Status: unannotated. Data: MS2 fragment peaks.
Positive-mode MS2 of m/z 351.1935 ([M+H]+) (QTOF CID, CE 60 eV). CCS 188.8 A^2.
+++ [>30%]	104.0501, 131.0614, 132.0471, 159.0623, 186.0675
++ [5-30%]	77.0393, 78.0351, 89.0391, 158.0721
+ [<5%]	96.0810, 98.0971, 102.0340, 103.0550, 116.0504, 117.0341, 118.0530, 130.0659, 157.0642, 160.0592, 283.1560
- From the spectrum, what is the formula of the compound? C19H22N6O
- What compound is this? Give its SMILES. Cc1cc(C(=O)N2CCC(Cn3cccn3)CC2)ccc1-n1cncn1
